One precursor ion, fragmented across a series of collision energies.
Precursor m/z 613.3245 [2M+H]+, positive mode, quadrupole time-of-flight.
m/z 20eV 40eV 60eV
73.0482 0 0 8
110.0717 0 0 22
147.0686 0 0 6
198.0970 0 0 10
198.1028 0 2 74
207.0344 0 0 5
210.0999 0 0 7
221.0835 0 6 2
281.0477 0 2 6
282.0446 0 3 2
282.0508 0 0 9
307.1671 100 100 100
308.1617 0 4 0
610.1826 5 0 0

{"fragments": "307.1671 C17H19N6+; 198.1028 C12H12N3+; 110.0717 C5H8N3+", "formula": "C17H18N6", "smiles": "CCc1nnc2n1CCN(c1ccnc(-c3ccccc3)n1)C2"}
